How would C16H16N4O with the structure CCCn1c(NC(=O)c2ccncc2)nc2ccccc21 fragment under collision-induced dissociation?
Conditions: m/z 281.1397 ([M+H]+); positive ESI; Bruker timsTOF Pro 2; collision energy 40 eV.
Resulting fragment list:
mz: 78.034 79.042 80.050 132.057 160.051 202.098 211.098 253.144
I: 21 35 1000 26 683 262 59 29
